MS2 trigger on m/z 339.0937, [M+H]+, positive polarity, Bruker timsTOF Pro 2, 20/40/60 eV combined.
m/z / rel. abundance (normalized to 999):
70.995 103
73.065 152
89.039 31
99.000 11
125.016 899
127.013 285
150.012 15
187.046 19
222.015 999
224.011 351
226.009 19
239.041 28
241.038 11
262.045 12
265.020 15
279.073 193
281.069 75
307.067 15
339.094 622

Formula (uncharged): C16H19ClN2O2S. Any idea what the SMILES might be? CCC(OC)C(=O)NCc1csc(Cc2ccc(Cl)cc2)n1.
